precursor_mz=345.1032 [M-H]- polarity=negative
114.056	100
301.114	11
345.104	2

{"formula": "C16H18N4O3S", "fragments": "301.114 C15H17N4OS-; 114.056 C5H8NO2-", "smiles": "Cc1cc(C)cc(-c2nnc(NC(=O)N3CCC(C(=O)O)C3)s2)c1", "instrument": "Bruker timsTOF Pro 2", "collision_energy": "20 eV", "ccs": "189.8"}
